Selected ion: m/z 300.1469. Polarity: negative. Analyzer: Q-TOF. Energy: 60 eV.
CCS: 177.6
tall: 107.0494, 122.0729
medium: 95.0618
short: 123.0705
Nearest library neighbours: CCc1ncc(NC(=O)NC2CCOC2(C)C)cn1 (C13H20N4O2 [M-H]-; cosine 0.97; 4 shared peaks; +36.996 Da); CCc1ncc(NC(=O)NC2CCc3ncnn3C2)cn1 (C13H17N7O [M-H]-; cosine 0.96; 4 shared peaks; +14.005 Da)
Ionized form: [M-H]-
Determine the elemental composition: C15H19N5O2
SMILES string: CCc1ncc(NC(=O)C2CCOC2c2cnn(C)c2)cn1
